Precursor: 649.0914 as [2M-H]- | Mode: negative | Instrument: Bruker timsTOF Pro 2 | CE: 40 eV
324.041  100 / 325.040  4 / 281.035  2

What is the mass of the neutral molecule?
325.0497
Which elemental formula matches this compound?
C13H13Cl2N5O
Total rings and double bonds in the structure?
9
